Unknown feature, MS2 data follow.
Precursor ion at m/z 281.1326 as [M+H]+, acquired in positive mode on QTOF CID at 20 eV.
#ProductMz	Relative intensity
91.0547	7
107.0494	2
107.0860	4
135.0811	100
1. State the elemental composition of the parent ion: C14H21N2O2S+
2. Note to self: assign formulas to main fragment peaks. 135.0811 C9H11O+; 107.0860 C8H11+; 91.0547 C7H7+
3. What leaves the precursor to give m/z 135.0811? C5H10N2OS
4. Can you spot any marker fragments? 91.0547 = benzyl/tropylium
5. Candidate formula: C14H20N2O2S
6. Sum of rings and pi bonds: 6
7. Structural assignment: CCOc1ccccc1CN(C)C(=O)C1CSCN1
